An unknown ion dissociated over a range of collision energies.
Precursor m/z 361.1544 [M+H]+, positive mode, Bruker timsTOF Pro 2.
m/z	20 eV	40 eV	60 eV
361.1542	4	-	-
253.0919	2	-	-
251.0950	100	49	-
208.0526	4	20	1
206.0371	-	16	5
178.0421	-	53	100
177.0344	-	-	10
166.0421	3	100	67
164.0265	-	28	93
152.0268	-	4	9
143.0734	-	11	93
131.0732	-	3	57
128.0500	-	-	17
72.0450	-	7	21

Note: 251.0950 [C13H16ClN2O+] is the top peak at low CE, replaced by 178.0421 [C10H9ClN+] once the energy is high.
1. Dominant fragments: 251.0950 C13H16ClN2O+, 208.0526 C11H11ClNO+, 206.0371 C11H9ClNO+, 178.0421 C10H9ClN+, 166.0421 C9H9ClN+, 164.0265 C9H7ClN+, 143.0734 C10H9N+, 131.0732 C9H9N+
2. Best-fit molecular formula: C17H21ClN6O
3. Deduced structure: CN(C)C(=O)CC1CN(Cc2nnnn2C2CC2)c2ccc(Cl)cc21
